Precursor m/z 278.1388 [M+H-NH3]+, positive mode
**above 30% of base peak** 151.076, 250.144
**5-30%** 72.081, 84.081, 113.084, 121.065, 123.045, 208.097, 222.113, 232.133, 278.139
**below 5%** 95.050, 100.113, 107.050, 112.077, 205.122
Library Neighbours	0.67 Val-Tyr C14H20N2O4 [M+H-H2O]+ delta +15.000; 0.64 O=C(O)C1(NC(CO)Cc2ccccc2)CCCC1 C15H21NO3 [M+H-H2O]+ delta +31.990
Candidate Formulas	C15H22N2O4 (+0.4 ppm), C15H28ClFS (-1.2 ppm), C11H18N8O2 (+9.5 ppm); 21 CHNOPSFCl formulas within 10 ppm
Formula	C15H22N2O4
Neutral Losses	CO (carbon monoxide) to 250.144
Smiles	CCOc1ccccc1OCC(=O)NCC(C)(C)C(N)=O
Instrument	Bruker timsTOF Pro 2
Collision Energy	20 eV
Ccs	160.4
